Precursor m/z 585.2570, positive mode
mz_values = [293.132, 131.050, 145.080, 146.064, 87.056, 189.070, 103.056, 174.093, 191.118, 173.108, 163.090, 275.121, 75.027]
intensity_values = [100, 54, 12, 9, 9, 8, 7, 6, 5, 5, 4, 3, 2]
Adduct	[2M+H]+
Formula	C15H20N2O2S
Name	1-[2-(methylsulfanyl)propanoyl]-7-phenyl-1,4-diazepan-5-one
Smiles	CSC(C)C(=O)N1CCNC(=O)CC1c1ccccc1
Instrument	Bruker timsTOF Pro 2
Collision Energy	20/40/60 eV combined
Ccs	233.9
